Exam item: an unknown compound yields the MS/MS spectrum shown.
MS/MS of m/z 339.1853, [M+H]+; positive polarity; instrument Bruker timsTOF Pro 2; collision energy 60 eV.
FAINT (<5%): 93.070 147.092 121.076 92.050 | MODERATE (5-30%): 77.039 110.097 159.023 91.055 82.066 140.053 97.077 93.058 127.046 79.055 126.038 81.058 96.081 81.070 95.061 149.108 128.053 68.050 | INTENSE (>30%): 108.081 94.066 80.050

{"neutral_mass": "338.1776", "precursor_ion": "C16H27N4O2S+", "fragments": "110.097 C7H12N+, 108.081 C7H10N+, 94.066 C6H8N+, 80.050 C5H6N+, 77.039 C6H5+", "formula": "C16H26N4O2S", "rdbe": "6", "groups": "primary amine, sulfonamide, pyrrolidine, imidazole", "smiles": "CCc1nc(S(=O)(=O)N2CCC3CCC32CN)cn1CC1CC1"}
